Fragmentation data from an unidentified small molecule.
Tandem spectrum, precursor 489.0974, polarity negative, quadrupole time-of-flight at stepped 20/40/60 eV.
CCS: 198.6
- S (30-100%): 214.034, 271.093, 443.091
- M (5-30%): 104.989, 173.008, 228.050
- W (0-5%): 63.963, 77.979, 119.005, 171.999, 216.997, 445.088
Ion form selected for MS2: [M+HCOO]-. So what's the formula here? C19H22F2N2O4S2. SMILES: CC1CN(S(=O)(=O)Cc2ccc(F)cc2)CCN1S(=O)(=O)Cc1ccc(F)cc1.
